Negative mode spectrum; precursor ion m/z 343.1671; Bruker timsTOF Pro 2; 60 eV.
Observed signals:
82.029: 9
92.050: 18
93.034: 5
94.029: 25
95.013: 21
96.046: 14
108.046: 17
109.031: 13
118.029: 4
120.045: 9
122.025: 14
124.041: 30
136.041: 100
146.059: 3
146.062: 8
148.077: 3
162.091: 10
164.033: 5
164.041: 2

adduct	[M-H]-
formula	C19H24N2O4
smiles	COc1c(C)cc(CN(C)C(=O)Cn2c(C)cc(O)cc2=O)cc1C
